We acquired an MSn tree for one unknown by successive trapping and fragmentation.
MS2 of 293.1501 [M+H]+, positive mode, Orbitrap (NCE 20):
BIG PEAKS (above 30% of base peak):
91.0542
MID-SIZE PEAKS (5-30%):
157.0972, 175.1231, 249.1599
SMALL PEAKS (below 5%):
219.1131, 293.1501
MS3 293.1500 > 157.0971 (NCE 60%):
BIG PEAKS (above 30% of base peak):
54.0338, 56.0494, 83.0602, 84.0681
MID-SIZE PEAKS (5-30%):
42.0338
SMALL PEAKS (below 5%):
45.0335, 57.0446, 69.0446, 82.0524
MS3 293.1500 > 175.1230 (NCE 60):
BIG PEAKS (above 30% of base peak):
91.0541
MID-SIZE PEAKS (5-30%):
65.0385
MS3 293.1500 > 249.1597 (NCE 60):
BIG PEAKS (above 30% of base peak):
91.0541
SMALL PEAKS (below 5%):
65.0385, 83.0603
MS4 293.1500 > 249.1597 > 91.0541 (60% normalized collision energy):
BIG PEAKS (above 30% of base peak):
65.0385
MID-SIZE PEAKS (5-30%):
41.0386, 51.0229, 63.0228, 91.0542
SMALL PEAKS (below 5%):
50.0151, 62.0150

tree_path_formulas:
C15H21N2O4+ -(C8H8O2)-> C7H13N2O2+
C15H21N2O4+ -(C4H6O4)-> C11H15N2+
C15H21N2O4+ -(CO2)-> C14H21N2O2+ -(C7H14N2O2)-> C7H7+
What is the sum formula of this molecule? C15H20N2O4. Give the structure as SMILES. C1(C(=O)OCC)CNCCN1C(=O)OCc1ccccc1. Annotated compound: 1-Benzyl 2-ethyl piperazine-1,2-dicarboxylate.
